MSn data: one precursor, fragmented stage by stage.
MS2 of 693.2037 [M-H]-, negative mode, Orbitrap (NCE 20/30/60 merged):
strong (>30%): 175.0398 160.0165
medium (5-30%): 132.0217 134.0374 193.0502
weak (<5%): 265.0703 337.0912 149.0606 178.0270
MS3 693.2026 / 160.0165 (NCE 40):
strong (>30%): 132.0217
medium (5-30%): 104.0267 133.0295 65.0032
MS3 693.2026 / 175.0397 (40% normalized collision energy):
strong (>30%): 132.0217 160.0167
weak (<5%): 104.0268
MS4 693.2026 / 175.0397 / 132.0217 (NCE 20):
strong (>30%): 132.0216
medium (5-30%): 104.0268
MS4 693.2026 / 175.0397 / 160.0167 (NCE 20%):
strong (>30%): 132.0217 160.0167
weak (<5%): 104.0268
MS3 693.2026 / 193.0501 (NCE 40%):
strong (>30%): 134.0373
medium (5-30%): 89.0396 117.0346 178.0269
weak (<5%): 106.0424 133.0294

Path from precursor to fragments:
C32H37O17-, minus C23H33O14 gives C9H4O3-
C32H37O17-, minus C22H30O14 gives C10H7O3-, minus C2H3O gives C8H4O2-
C32H37O17-, minus C22H30O14 gives C10H7O3-, minus CH3 gives C9H4O3-
C32H37O17-, minus C22H28O13 gives C10H9O4-
Formula: C32H38O17
Class: Phenylpropanoids and polyketides > Cinnamic acids and derivatives > Hydroxycinnamic acids and derivatives
Name: helonioside A
Smiles: COc1cc(C=CC(=O)OCC2OC(CO)(OC3OC(CO)C(O)C(O)C3O)C(OC(=O)C=Cc3ccc(O)c(OC)c3)C2O)ccc1O
